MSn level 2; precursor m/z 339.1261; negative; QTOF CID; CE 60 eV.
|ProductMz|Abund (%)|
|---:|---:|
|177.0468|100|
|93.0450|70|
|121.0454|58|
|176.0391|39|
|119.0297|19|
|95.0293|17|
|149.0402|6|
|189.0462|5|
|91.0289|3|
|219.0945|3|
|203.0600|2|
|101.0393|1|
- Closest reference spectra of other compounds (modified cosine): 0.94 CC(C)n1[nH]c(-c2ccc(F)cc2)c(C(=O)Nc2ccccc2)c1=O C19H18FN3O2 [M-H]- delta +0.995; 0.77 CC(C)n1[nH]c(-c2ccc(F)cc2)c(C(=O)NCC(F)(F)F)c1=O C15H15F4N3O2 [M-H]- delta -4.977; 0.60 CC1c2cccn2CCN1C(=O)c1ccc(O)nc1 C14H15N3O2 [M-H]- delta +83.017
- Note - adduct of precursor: [M-H]-
- Determine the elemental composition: C18H17FN4O2
- Key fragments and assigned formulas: 177.0468 C9H6FN2O-; 176.0391 C9H5FN2O-; 95.0293 C6H4F-; 93.0450 C5H5N2-; 91.0289 C5H3N2-
- SMILES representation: CC(C)n1[nH]c(-c2ccc(F)cc2)c(C(=O)Nc2ccccn2)c1=O
